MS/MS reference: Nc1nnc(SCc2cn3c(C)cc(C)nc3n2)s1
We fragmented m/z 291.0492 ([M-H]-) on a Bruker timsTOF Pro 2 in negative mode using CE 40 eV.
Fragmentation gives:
66.0099 (171), 97.9813 (122, C2N3S-), 130.9621 (999, C2HN3S2-), 158.0717 (179, C9H8N3-), 175.0866 (50), 192.0611 (179, C9H10N3S-)
CCS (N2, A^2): 167.2
